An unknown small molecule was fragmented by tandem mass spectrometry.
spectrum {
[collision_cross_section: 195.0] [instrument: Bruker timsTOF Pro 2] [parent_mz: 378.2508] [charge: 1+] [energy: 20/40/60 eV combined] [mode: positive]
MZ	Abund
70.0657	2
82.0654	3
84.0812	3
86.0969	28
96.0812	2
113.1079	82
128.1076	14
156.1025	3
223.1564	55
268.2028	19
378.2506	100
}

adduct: [M+H]+
formula: C19H31N5O3
smiles: CC(=O)NC(CC(C)C)C(=O)N1CCCN(Cc2noc(C3CC3)n2)CC1
